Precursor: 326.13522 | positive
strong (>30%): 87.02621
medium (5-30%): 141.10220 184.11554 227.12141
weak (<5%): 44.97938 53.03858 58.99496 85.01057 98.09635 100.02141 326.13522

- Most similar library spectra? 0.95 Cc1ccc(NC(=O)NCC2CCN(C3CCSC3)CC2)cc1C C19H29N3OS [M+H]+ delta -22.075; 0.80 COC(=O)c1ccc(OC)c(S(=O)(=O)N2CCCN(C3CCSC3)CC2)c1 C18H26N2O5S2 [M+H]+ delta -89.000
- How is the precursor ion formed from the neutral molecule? [M+H]+
- Candidate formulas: C15H23N3OS2 (-1.0 ppm), C12H24NO7P (-3.4 ppm), C12H24FN3O2S2 (-4.5 ppm); 23 CHNOPSFCl formulas within 5 ppm
- Which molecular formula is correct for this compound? C15H23N3OS2
- Give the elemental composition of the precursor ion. C15H24N3OS2+
- Formula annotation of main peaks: 227.12141 C11H19N2OS+; 141.10220 C7H13N2O+; 87.02621 C4H7S+
- Which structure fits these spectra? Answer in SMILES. N(C(=O)NCC1CCN(C2CCSC2)CC1)c1cccs1
- Which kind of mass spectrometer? Orbitrap ID-X
- Energy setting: NCE 45%
